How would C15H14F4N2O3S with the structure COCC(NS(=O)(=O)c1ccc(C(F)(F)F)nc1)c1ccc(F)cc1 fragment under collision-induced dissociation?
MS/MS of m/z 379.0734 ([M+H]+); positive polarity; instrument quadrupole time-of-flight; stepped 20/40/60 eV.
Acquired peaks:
m/z:
227.010 153.071 143.042 207.003 379.073 144.027 121.046 123.061 136.057 168.080 147.029 168.086 105.071 101.040 138.047 93.047 135.061 94.030 159.043
relative abundance:
100 52 37 35 33 19 12 10 8 6 6 5 4 4 3 3 2 2 2
assignment:
[C6H6F3N2O2S+] [C9H10FO+] - [C6H5F2N2O2S+] [C15H15F4N2O3S+] - - [C8H8F+] - - - - - - - - [C9H8F+] - -
Collision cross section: 173.6
